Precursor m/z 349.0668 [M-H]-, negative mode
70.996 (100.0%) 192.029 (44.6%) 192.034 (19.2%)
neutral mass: 350.0737
candidate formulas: C14H9F3N6O2 (+0.5 ppm), C16H15FN2O4S (+1.2 ppm), C16H13ClF2N4O (-1.5 ppm), C10H19N6O2PS2 (-2.2 ppm), C14H19ClO8 (-7.9 ppm); 129 CHNOPSFCl formulas within 10 ppm
formula: C16H15FN2O4S
fragments: 192.029 C10H7FNS-
smiles: Cc1nc(-c2ccc(F)cc2)sc1C(=O)N1CCOC(C(=O)O)C1
name: 4-[2-(4-fluorophenyl)-4-methyl-1,3-thiazole-5-carbonyl]morpholine-2-carboxylic acid
instrument: Bruker timsTOF Pro 2
collision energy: 40 eV
ccs: 187.8
